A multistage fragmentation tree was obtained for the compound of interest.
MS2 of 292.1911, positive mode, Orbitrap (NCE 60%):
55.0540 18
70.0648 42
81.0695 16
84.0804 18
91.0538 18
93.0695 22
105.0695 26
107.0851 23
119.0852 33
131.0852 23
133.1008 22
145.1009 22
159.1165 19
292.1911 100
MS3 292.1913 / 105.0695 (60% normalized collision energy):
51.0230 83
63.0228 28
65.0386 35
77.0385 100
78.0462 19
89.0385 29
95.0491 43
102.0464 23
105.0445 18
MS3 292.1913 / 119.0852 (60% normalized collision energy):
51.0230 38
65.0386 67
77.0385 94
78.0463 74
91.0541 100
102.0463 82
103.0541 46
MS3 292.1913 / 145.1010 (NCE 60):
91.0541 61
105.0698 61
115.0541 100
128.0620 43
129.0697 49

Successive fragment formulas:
C17H26NO3+, minus C9H17NO3 gives C8H9+
C17H26NO3+, minus C8H15NO3 gives C9H11+
C17H26NO3+, minus C6H13NO3 gives C11H13+
How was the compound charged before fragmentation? [M+H]+
Elemental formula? C17H25NO3
Structure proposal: N12CCCCC3C(CC)C4OC(=O)C(C)C4C(CC1=O)C32
Record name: 2-Oxostenine
